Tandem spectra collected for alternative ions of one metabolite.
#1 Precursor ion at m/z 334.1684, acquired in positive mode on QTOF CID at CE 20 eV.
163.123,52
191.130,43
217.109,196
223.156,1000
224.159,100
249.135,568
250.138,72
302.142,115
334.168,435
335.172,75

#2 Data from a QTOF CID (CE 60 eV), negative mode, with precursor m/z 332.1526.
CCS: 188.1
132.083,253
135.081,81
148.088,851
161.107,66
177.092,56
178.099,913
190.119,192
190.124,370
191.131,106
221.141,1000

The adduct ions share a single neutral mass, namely 333.1611 from 334.1684 as [M+H]+, 333.1599 from 332.1526 as [M-H]-.
- Give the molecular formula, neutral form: C16H20FN5O2
- Which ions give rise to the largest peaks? from the [M+H]+ precursor, 302.142 C15H17FN5O+, 249.135 C12H17N4O2+, 217.109 C11H13N4O+, 163.123 C10H15N2+
- Elucidated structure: COCc1n[nH]c(C2CN(C(=O)c3cc(F)c[nH]3)CC2C2CC2)n1
